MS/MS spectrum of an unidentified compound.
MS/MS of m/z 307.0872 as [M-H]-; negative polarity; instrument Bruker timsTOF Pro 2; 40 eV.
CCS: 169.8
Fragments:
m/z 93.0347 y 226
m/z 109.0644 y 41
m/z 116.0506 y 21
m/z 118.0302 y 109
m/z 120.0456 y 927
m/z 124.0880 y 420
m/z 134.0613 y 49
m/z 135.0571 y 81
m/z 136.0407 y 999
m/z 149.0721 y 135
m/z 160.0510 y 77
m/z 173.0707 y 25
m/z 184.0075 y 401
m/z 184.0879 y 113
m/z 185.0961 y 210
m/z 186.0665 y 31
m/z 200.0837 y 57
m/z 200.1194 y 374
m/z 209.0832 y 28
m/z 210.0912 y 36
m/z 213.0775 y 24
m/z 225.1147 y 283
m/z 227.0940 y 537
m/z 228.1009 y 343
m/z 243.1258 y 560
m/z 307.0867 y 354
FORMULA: C13H16N4O3S
SMILES: Cc1nn(C)c(NS(=O)(=O)c2ccc(C(N)=O)cc2)c1C
